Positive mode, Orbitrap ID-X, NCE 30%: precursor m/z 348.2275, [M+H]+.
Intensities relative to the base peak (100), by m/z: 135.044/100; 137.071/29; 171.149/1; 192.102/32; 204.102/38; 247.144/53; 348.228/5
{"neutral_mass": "347.2209", "diagnostic_ions": "135.044 = methylenedioxybenzyl or methoxybenzoyl", "formula": "C19H29N3O3", "groups": "amide; methoxy; tertiary amine; benzene ring", "smiles": "CCN(CC)C(=O)CN1CCCN(C(=O)c2ccccc2OC)CC1"}
